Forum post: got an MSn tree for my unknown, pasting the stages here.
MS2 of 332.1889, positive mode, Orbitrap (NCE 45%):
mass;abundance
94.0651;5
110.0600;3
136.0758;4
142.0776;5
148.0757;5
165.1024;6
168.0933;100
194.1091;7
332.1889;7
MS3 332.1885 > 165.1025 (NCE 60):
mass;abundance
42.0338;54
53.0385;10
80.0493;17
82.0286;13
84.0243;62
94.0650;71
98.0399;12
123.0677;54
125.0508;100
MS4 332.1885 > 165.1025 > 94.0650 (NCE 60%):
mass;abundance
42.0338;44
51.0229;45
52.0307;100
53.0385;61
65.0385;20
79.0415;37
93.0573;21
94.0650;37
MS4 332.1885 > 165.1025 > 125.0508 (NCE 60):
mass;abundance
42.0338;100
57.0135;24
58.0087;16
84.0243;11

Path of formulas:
C17H23FN5O+ -(C8H10FN3)-> C9H13N2O+ -(C3H5NO)-> C6H8N+
{"adduct": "[M+H]+", "formula": "C17H22FN5O", "smiles": "Cc1nc(C)c(F)c(N2CCN(Cc3ccn(C)c(=O)c3)CC2)n1", "name": "4-{[4-(5-fluoro-2,6-dimethylpyrimidin-4-yl)piperazin-1-yl]methyl}-1-methyl-1,2-dihydropyridin-2-one"}
